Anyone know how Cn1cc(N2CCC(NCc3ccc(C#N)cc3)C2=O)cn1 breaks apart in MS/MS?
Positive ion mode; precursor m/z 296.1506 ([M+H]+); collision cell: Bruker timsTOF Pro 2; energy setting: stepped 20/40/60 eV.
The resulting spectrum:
Mass: 89.0394, 108.0579, 109.0656, 110.0723, 116.0506, 123.0802, 152.1069, 159.0927, 163.0752, 164.0830, 171.0930, 180.1018, 225.1146, 278.1415, 279.1252, 296.1516
intensity: 27, 5, 7, 49, 100, 6, 5, 11, 3, 14, 4, 9, 53, 3, 22, 72
Ion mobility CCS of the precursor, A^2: 181.7
